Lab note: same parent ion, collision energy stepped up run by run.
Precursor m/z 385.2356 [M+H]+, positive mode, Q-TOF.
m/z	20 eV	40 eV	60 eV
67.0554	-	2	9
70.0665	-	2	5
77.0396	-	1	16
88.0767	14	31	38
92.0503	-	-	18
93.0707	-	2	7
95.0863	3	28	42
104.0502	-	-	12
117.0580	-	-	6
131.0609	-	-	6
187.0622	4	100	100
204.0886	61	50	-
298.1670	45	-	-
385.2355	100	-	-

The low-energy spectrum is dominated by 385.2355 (C20H29N6O2+), the high-energy spectrum by 187.0622 (C9H7N4O+).
Fragments: 298.1670 C16H20N5O+, 204.0886 C9H10N5O+, 187.0622 C9H7N4O+, 95.0863 C7H11+, 92.0503 C6H6N+, 88.0767 C4H10NO+, 77.0396 C6H5+
Formula: C20H28N6O2
Smiles: C1CN(C2(CNC(=O)Nc3cnn(-c4ccccc4)n3)CCCCC2)CCO1
